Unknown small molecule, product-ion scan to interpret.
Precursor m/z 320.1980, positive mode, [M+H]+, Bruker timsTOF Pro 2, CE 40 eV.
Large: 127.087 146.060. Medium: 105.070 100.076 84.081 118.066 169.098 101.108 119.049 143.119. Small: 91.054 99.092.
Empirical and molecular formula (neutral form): C17H25N3O3
Structure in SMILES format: COCc1ccccc1CNC(=O)N1CCCN(C(C)=O)CC1
